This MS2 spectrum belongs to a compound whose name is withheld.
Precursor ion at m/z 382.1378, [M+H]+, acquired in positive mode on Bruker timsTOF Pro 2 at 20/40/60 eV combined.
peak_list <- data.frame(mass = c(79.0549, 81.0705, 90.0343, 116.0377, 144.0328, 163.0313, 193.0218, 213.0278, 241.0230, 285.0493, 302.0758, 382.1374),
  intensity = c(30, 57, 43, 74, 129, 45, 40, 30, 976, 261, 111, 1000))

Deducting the [M+H]+ adduct from the precursor gives 382.1378 - 1.0073 = 381.1305 Da.
114 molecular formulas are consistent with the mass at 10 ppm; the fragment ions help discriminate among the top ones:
C13H16FN9O4 -1.1 ppm, 100%
C18H18F3N3O3 +1.3 ppm, 100%
C15H19F4N3O4 -1.7 ppm, 100%
C16H15N9O3 +1.9 ppm, 100%
C14H20N7O4P -2.4 ppm, 100%
Equally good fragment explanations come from C18H18F3N3O3 and C16H15N9O3. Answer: C18H18F3N3O3, with +1.3 ppm error and RDBE 10.
Observed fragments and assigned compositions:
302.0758 C12H11F3N3O3+, loss of C6H8
285.0493 C12H8F3N2O3+, loss of C6H11N
241.0230 C10H4F3N2O2+, loss of C8H15NO
90.0343 C6H4N+, loss of C12H15F3N2O3
81.0705 C6H9+, loss of C12H10F3N3O3
Q: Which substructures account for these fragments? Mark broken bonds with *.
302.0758 *OCCN(*)C(=O)c1cccc(-c2noc(C(F)(F)F)n2)c1
241.0230 *C(=O)c1cccc(-c2noc(C(F)(F)F)n2)c1
81.0705 *CC1(*)CCCC1
Identified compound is 9-{3-[5-(trifluoromethyl)-1,2,4-oxadiazol-3-yl]benzoyl}-6-oxa-9-azaspiro[4.5]decane; C18H18F3N3O3; O=C(c1cccc(-c2noc(C(F)(F)F)n2)c1)N1CCOC2(CCCC2)C1
